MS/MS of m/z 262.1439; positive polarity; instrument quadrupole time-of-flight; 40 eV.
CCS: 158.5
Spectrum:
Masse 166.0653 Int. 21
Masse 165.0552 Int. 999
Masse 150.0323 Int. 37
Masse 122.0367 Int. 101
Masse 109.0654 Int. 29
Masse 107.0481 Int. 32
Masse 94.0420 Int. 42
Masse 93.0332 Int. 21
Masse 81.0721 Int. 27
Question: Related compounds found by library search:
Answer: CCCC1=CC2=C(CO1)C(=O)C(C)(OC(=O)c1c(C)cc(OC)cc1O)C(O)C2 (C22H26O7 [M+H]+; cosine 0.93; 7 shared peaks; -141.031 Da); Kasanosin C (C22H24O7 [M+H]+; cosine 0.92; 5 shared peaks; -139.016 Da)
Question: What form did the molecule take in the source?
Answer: [M+H-CH3OH]+
Question: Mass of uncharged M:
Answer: 293.1627
Question: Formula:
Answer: C16H23NO4
Question: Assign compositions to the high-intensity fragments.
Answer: 165.0552 C9H9O3+, 122.0367 C7H6O2+, 107.0481 C7H7O+, 94.0420 C6H6O+
Question: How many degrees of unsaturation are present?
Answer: 6
Question: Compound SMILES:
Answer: COc1ccc(C(=O)NC2CCCCC2OC)c(OC)c1
Question: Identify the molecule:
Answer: 2,4-dimethoxy-N-[(1S,2S)-2-methoxycyclohexyl]benzamide
